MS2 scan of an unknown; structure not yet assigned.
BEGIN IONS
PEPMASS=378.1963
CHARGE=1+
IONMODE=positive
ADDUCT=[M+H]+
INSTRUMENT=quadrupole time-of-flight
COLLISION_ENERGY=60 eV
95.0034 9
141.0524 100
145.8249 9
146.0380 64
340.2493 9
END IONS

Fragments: 146.0380 C4H8N3OS+; 95.0034 CH5NO2S+
Formula: C18H27N5O2S
Rdbe: 8
Groups: tertiary amine, sulfonamide, pyridine, piperazine, imidazole
Smiles: Cc1nc(S(=O)(=O)N2CCN(Cc3cccc(C(C)C)n3)CC2)cn1C
